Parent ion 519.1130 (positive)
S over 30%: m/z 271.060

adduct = [M+H]+
formula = C24H22O13
fragments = 271.060 C15H11O5+
np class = Shikimates and Phenylpropanoids / Flavonoids
smiles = O=C(O)CC(=O)OCC1OC(Oc2cc(O)c3c(=O)cc(-c4ccc(O)cc4)oc3c2)C(O)C(O)C1O
name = 6''-Malonylcosmosiin
reported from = Chrysanthemum x morifolium
instrument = Orbitrap ID-X
collision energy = 30% (normalized)
